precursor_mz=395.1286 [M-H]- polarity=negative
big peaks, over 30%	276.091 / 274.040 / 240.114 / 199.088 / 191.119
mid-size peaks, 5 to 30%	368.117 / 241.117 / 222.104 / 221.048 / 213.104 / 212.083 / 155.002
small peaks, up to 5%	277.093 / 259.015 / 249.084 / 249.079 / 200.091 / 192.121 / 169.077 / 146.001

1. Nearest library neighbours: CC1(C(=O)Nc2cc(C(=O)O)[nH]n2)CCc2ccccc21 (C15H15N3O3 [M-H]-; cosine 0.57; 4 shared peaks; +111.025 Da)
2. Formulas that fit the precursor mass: C18H21F5O4 (-0.3 ppm), C21H21ClN4O2 (+1.4 ppm), C14H24N2O11 (-5.4 ppm), C26H21ClN2 (-8.7 ppm), C19H22F2N2O3S (+10.0 ppm); 162 CHNOPSFCl formulas within 10 ppm
3. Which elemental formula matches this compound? C21H21ClN4O2
4. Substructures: amide; benzene ring; aryl chloride
5. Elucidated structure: Cc1cccc(C)c1NC(=O)CN(C)c1cnn(-c2ccccc2)c(=O)c1Cl
6. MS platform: Bruker timsTOF Pro 2
7. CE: 20 eV
8. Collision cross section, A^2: 198.6
